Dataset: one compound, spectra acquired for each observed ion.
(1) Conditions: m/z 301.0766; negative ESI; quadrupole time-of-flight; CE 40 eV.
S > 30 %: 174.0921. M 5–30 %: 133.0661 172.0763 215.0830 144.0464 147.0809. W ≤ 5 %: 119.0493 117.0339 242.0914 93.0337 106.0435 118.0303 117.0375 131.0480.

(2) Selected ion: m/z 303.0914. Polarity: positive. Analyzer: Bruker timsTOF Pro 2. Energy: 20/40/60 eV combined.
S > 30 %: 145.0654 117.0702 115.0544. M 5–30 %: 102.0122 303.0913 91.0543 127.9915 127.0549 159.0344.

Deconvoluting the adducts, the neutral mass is 302.0839 from 301.0766 as [M-H]-; 302.0841 from 303.0914 as [M+H]+.
1. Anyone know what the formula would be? C14H14N4O2S
2. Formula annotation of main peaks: from the [M-H]- precursor, 215.0830 C12H11N2O2-, 174.0921 C11H12NO-, 172.0763 C11H10NO-, 147.0809 C10H11O-, 133.0661 C9H9O-
3. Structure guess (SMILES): CC(c1cc2ccccc2o1)N(C)C(=O)Nc1nncs1
4. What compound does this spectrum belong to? 1-[1-(1-benzofuran-2-yl)ethyl]-1-methyl-3-(1,3,4-thiadiazol-2-yl)urea
